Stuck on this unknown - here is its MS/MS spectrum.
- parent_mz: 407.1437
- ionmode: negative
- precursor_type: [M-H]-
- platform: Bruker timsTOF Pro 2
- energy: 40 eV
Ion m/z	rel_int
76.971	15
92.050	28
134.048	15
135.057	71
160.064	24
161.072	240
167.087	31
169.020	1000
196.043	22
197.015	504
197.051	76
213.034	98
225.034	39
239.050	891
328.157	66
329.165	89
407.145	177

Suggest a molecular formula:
C23H24N2O3S
Inferred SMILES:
c1(C(c2ccccc2)C(C)NC(=O)c2ccc(NS(C)(=O)=O)cc2)ccccc1
What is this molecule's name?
N-(1,1-diphenylpropan-2-yl)-4-methanesulfonamidobenzamide
